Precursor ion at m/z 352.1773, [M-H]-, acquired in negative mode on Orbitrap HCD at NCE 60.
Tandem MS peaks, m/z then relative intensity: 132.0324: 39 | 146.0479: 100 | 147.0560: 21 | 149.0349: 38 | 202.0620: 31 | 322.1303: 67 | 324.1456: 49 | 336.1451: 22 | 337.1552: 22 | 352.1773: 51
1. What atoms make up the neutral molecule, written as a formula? C19H23N5O2
2. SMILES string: N1(C(=O)c2ccc3[nH]c(=O)n(C)c3c2)CCC(c2cnn(CC)c2)CC1
